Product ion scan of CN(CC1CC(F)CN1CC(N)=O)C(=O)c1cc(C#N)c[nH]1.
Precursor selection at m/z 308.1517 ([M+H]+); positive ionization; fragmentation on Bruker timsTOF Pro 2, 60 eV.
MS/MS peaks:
medium (5-30%): 130.066 [C6H9FNO+] 119.024 [C6H3N2O+] 116.087 [C6H11FN+] 96.081 [C6H10N+] 93.057 91.029 [C5H3N2+] 82.065 [C5H8N+] 80.050 [C5H6N+] 67.054 [C5H7+]. tall (30-100%): 114.072 [C6H9FN+] 102.071 [C5H9FN+] 94.065 [C6H8N+].
